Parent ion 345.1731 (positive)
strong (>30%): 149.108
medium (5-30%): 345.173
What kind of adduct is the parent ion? [M+H]+. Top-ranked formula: C18H21FN4O2. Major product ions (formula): 149.108 C9H13N2+. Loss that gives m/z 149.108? C9H9FN2O2. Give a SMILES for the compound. CC(NC(=O)CNC(=O)c1ccc(F)cc1)c1cc2n(n1)CCCC2. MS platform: Bruker timsTOF Pro 2. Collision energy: 20 eV.
